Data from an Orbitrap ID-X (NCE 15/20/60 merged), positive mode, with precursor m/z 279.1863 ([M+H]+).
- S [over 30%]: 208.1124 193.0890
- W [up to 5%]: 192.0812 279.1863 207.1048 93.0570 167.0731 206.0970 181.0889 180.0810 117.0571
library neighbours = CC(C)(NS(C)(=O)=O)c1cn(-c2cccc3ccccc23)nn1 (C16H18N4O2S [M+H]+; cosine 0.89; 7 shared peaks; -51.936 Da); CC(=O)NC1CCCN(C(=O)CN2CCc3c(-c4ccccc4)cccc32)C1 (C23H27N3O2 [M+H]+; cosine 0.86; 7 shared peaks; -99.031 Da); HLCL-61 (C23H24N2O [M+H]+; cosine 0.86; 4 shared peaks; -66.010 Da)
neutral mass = 278.1783
formula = C19H22N2
fragments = 208.1124 C15H14N+; 207.1048 C15H13N+; 193.0890 C14H11N+; 192.0812 C14H10N+
neutral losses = C4H9N (pyrrolidine) to 208.1124
class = Benzene and substituted derivatives / Styrenes
groups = tertiary amine, benzene ring, pyridine, pyrrolidine
smiles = c1ccc(C(=CCN2CCCC2)c2ccc(C)cc2)nc1
name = triprolidine
